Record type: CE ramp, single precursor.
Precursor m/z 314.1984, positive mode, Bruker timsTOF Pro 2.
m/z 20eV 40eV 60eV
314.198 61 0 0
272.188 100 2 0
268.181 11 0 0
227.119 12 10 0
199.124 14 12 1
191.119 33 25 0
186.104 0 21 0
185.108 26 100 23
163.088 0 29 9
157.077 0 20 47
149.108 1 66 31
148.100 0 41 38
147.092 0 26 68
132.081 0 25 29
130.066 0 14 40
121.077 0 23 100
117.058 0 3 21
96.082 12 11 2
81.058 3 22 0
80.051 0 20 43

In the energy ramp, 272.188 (C15H22N5+) starts as the base peak and 121.077 (C7H9N2+) ends as it.
What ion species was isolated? [M+H]+. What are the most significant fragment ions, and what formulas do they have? 272.188 C15H22N5+; 191.119 C11H15N2O+; 185.108 C12H13N2+; 163.088 C9H11N2O+; 157.077 C10H9N2+; 149.108 C9H13N2+; 148.100 C9H12N2+; 147.092 C9H11N2+. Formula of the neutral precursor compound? C17H23N5O. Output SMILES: CC(=O)Nc1cccc2c1CCCN2Cc1cn(C(C)C)nn1. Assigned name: N-(1-{[1-(propan-2-yl)-1H-1,2,3-triazol-4-yl]methyl}-1,2,3,4-tetrahydroquinolin-5-yl)acetamide.
